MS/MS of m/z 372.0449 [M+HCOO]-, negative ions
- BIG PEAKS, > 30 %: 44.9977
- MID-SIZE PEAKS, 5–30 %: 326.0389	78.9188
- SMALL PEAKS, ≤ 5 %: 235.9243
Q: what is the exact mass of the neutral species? 327.0470
What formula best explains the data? C14H18BrNO3
Determine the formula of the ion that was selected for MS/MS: C15H19BrNO5-
Identified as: 4-bromo-N-cyclopentyl-3,5-dimethoxybenzamide
In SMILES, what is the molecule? COc1cc(C(=O)NC2CCCC2)cc(OC)c1Br
Instrument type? Orbitrap ID-X, MSn scans merged into one pseudo-MS2
CE: merged NCE 15/20/40/60
